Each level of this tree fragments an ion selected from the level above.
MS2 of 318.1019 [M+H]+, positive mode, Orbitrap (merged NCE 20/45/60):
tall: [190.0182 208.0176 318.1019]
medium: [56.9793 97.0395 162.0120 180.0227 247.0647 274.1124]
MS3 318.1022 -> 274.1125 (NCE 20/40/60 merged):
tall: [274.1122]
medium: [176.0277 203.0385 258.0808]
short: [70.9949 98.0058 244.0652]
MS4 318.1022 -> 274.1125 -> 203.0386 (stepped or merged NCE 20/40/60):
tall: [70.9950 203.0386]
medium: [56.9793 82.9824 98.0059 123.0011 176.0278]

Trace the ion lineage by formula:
C14H16N5O2S+ -(CO2)-> C13H16N5S+ -(C4H9N)-> C9H7N4S+
Q: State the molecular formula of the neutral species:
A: C14H15N5O2S
Q: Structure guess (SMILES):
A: CC1CN(C(=O)c2csc(-c3ncccn3)n2)CC(=O)N1C
